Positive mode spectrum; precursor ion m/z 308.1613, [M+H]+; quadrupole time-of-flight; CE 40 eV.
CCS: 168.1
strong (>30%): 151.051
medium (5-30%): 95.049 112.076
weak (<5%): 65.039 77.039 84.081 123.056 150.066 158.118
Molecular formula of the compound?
C15H21N3O4
What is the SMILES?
CCOC(=O)C1CCCN(C(=O)c2c(C)c(C)n[nH]c2=O)C1
